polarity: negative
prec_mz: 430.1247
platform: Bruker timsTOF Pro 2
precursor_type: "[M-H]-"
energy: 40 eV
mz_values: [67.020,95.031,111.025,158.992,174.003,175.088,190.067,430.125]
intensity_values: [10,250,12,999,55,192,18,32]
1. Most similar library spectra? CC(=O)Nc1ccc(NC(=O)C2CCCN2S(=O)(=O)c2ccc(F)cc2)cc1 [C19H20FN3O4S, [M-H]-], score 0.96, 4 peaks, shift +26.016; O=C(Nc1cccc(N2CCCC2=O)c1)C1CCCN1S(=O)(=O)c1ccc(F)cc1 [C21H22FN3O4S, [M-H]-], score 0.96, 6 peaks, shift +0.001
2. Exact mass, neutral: 431.1315
3. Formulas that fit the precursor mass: C21H22FN3O4S (+1.1 ppm), C17H21F3N5O3P (-3.3 ppm), C26H22ClNO3 (+7.3 ppm), C18H23F6NO2S (-7.9 ppm); 210 CHNOPSFCl formulas within 10 ppm
4. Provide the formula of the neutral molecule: C21H22FN3O4S
5. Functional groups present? amide, lactam, sulfonamide, benzene ring, pyrrolidine, aryl fluoride
6. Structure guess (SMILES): O=C(Nc1ccc(N2CCCC2=O)cc1)C1CCCN1S(=O)(=O)c1ccc(F)cc1
7. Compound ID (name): 1-(4-fluorobenzenesulfonyl)-N-[4-(2-oxopyrrolidin-1-yl)phenyl]pyrrolidine-2-carboxamide
